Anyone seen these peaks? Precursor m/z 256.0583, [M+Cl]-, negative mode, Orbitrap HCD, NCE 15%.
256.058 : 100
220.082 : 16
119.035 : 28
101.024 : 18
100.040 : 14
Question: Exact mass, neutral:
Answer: 221.0899
Question: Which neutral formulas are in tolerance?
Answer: C7H10F3N5 (+0.3 ppm), C9H16FNO2S (+1.5 ppm), C8H15NO6 (-4.7 ppm)
Question: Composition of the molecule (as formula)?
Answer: C8H15NO6
Question: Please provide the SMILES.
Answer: CC(=O)NC1C(O)OC(CO)C(O)C1O
Question: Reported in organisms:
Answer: Homo sapiens, Escherichia coli, Caenorhabditis elegans
